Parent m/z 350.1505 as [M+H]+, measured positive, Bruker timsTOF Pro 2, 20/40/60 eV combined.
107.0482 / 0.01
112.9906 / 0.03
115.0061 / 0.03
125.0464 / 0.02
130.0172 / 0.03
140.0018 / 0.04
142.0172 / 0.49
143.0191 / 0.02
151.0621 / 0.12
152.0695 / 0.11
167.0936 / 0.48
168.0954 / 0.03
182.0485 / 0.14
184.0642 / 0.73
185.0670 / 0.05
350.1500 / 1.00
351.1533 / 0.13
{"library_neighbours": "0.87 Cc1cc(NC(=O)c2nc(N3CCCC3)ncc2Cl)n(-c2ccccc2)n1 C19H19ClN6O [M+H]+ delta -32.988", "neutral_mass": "349.1418", "candidate_formulas": "C15H22F3N3OS (-1.0 ppm), C15H20ClN7O (+4.1 ppm), C13H27F3NO2PS (-5.7 ppm), C14H24ClN3O5 (+7.9 ppm); 66 CHNOPSFCl formulas within 10 ppm", "formula": "C15H20ClN7O", "fragments": "184.0642 C8H11ClN3+, 167.0936 C7H11N4O+, 142.0172 C5H5ClN3+", "groups": "amide, pyrrolidine, pyrimidine, aryl chloride", "smiles": "CC(C)c1nc(NC(=O)c2nc(N3CCCC3)ncc2Cl)n(C)n1"}
